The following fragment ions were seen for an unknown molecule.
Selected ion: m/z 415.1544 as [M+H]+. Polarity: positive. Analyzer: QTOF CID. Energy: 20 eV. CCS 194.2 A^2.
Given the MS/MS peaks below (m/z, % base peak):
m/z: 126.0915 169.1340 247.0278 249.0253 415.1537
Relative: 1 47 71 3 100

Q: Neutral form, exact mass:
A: 414.1459
Q: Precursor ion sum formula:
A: C21H24ClN4O3+
Q: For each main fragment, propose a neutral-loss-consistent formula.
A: 247.0278 C12H8ClN2O2+, 169.1340 C9H17N2O+
Q: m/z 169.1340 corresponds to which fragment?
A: C9H17N2O+
Q: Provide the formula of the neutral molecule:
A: C21H23ClN4O3
Q: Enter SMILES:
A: O(c1cc(NC(=O)N2CCCN(C(=O)C3CC3)CC2)ccn1)c1ccccc1Cl
